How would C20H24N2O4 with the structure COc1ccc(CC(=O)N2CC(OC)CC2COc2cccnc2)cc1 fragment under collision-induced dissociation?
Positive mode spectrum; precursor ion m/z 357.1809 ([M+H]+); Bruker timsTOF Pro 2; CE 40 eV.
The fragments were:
#ProductMz;rel. int. %;ion
262.144;100;C15H20NO3+
121.065;23;C8H9O+
114.092;9;C6H12NO+
82.066;9;C5H8N+
